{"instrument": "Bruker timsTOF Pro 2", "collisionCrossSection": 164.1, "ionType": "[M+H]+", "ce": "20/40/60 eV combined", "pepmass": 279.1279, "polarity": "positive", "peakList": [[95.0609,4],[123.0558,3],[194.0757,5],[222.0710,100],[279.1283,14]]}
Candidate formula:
C13H18N4OS
Structure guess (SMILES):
C=CCNC(=O)CSc1nnc(C2CC2)n1C1CC1
